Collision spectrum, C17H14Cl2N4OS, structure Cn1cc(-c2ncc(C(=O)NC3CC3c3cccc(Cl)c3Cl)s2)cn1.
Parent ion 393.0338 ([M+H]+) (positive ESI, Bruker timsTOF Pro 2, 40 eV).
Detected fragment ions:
strong (>30%): 166.044 [C7H8N3S+] 125.018 [C5H5N2S+] 393.035 [C17H15Cl2N4OS+]
medium (5-30%): 165.036 179.052 139.033 98.007 164.029 [C7H6N3S+] 192.023 [C8H6N3OS+] 221.049 151.020 158.977 [C7H5Cl2+]
CCS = 185.1
